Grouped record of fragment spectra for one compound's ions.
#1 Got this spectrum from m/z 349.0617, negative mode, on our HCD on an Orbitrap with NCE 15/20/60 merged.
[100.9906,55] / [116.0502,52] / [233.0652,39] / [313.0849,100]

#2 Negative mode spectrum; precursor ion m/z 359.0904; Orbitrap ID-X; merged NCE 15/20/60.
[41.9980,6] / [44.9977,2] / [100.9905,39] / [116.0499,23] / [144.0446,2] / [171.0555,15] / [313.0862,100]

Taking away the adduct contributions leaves 314.0923 from 349.0617 as [M+Cl]-; 314.0922 from 359.0904 as [M+HCOO]-.
Molecular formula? C16H15ClN4O. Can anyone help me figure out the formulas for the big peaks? from the [M+HCOO]- precursor, 171.0555 C10H7N2O-; 116.0499 C8H6N-; 100.9905 C3H2ClN2-; 41.9980 CNO-. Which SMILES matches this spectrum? O=C(c1cc2ccccc2[nH]1)N1CC(Cn2cc(Cl)cn2)C1.
